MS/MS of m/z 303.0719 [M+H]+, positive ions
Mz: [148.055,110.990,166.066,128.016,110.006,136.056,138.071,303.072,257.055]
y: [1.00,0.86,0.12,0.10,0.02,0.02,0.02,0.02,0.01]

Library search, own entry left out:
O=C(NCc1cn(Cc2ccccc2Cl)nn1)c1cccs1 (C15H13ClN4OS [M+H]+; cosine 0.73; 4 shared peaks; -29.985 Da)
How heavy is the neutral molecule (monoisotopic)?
302.0638
Formula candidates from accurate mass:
C13H18O4S2 (-0.1 ppm), C10H14ClF3N2O3 (+0.4 ppm), C14H11FN4OS (+2.9 ppm), C19H8F2N2 (-3.1 ppm); 29 CHNOPSFCl formulas within 5 ppm
So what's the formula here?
C14H11FN4OS
Proposed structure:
O=C(NCc1cn(-c2ccc(F)cc2)nn1)c1cccs1
Instrument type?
Orbitrap ID-X
Which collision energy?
NCE 30
